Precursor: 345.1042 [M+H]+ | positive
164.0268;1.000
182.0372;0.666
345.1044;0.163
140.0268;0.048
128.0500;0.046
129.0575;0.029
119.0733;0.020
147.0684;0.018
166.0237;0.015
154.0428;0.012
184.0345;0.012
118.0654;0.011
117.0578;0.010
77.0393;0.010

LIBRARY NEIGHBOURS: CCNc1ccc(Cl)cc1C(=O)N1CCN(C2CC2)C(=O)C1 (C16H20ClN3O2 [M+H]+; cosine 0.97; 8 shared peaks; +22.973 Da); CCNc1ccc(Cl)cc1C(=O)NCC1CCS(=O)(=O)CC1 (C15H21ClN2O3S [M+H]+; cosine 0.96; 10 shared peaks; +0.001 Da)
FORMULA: C15H21ClN2O3S
SMILES: CCNc1ccc(Cl)cc1C(=O)N1CCC(C)S(=O)(=O)CC1
INSTRUMENT: Bruker timsTOF Pro 2
COLLISION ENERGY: stepped 20/40/60 eV
CCS: 174.7
